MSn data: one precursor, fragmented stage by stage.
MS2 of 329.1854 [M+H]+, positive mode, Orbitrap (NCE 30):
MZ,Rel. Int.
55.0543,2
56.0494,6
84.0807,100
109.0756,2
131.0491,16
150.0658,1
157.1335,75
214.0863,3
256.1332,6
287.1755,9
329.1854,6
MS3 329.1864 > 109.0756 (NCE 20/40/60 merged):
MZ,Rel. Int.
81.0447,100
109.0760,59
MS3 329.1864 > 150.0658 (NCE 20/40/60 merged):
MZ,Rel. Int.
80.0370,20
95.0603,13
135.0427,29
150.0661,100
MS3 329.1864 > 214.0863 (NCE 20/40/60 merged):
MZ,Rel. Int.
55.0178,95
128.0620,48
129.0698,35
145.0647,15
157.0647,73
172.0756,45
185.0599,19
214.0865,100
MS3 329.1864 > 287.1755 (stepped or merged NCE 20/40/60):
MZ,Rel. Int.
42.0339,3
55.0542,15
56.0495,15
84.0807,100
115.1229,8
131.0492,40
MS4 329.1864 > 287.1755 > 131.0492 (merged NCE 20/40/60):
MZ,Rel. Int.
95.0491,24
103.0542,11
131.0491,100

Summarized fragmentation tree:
C19H25N2O3+ -(C13H16O3)-> C6H9N2+
C19H25N2O3+ -(C6H13NO)-> C13H12NO2+
C19H25N2O3+ -(C2H2O)-> C17H23N2O2+ -(C8H16N2O)-> C9H7O+
{"formula": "C19H24N2O3", "smiles": "CC(=O)N(C)C1CCN(C(=O)CCc2cc3ccccc3o2)CC1"}
